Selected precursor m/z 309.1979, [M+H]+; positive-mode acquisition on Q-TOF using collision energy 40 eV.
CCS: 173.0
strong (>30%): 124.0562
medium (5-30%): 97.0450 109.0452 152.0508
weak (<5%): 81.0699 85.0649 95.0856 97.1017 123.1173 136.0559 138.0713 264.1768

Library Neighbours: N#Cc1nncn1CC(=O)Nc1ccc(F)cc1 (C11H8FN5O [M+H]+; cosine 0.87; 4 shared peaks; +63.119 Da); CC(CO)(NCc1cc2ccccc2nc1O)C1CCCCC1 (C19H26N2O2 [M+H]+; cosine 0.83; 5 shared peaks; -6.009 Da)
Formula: C17H25FN2O2
Fragments: 152.0508 C8H7FNO+; 124.0562 C7H7FN+; 109.0452 C7H6F+; 97.0450 C6H6F+; 81.0699 C6H9+
Diagnostic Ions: 109.0452 = fluorobenzyl
Groups: amide; secondary amine; benzene ring; aryl fluoride
Name: 2-({[(2S,3R)-2-tert-butyloxolan-3-yl]methyl}amino)-2-(4-fluorophenyl)acetamide
Smiles: CC(C)(C)C1OCCC1CNC(C(N)=O)c1ccc(F)cc1
